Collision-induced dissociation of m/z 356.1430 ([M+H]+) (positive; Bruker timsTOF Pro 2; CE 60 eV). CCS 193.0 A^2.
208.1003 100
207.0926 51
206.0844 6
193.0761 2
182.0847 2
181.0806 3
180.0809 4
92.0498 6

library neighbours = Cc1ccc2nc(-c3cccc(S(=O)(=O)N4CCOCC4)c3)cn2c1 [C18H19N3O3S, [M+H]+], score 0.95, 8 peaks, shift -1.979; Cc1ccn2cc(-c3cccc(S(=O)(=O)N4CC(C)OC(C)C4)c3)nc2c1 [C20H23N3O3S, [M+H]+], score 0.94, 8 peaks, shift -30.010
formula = C19H21N3O2S
groups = sulfonamide, benzene ring, pyridine, piperidine, imidazole
name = 1-(4-{8-methylimidazo[1,2-a]pyridin-2-yl}benzenesulfonyl)piperidine
smiles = Cc1cccn2cc(-c3ccc(S(=O)(=O)N4CCCCC4)cc3)nc12
